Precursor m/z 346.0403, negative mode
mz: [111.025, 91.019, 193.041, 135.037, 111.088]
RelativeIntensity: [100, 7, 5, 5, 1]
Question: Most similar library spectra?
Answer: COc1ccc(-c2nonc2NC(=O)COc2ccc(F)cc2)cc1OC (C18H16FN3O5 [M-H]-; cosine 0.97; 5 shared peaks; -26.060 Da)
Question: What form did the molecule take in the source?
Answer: [M-H]-
Question: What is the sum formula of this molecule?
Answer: C16H11ClFN3O3
Question: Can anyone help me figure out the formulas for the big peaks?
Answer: 111.025 C6H4FO-, 91.019 C6H3O-
Question: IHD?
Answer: 12
Question: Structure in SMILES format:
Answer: o1nc(NC(=O)COc2ccc(F)cc2)c(-c2ccc(Cl)cc2)n1
Question: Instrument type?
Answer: Bruker timsTOF Pro 2
Question: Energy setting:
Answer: 40 eV
Question: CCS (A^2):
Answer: 174.3
